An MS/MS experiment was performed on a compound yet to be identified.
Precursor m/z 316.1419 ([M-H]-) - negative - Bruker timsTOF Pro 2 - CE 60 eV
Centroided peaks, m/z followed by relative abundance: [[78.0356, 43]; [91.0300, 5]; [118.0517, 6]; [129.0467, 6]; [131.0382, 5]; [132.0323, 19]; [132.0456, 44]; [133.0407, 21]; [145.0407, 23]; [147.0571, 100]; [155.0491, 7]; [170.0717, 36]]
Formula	C15H19N5O3
Smiles	C=CCNC(=O)NC(=O)Cn1nc(CC)c(CC)c(C#N)c1=O
